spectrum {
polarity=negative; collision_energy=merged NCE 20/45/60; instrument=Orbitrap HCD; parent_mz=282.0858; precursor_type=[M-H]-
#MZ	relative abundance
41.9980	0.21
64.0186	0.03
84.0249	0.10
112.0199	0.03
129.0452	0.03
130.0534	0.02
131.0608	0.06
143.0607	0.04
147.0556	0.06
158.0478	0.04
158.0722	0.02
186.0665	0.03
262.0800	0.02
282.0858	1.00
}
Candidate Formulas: C13H12F3N3O (-0.6 ppm), C8H18N3O6P (-0.9 ppm), C10H19ClFN3OS (+3.3 ppm); 16 CHNOPSFCl formulas within 5 ppm
Formula: C13H12F3N3O
Smiles: O=C(Cc1c[nH]c2ncccc12)N1CC(C(F)(F)F)C1
